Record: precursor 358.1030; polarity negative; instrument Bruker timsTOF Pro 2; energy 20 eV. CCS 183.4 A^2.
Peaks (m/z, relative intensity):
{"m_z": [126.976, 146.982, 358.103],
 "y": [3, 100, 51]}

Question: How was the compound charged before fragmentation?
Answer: [M-H]-
Question: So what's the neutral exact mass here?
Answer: 359.1100
Question: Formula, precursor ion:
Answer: C17H19ClF2NO3-
Question: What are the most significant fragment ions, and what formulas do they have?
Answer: 146.982 C6H2ClF2-
Question: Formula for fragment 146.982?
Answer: C6H2ClF2-
Question: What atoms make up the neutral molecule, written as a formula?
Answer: C17H20ClF2NO3
Question: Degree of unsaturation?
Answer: 7
Question: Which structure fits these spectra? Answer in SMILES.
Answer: C1COCCC12C(NC(=O)c1cc(F)c(Cl)cc1F)CC2OCC
Question: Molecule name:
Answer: 4-chloro-N-[(1R,3R)-3-ethoxy-7-oxaspiro[3.5]nonan-1-yl]-2,5-difluorobenzamide
